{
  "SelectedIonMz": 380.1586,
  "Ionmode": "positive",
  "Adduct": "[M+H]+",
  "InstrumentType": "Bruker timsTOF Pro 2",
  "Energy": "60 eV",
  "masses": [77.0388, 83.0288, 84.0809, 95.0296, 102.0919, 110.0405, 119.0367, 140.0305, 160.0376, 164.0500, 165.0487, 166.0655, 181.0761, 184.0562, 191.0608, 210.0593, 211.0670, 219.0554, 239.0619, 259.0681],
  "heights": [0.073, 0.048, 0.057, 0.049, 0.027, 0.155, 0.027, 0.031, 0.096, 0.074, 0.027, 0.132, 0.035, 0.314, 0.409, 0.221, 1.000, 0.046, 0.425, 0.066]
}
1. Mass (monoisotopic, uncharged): 379.1508
2. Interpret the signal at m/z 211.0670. C13H8FN2+
3. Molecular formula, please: C19H20F3N3O2
4. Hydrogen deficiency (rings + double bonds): 10
5. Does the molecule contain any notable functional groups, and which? amide; alcohol; aniline nitrogen; benzene ring; pyridine; pyrrolidine; trifluoromethyl
6. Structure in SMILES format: O=C(c1ccccc1NCc1cccnc1C(F)(F)F)N1CCCC1CO
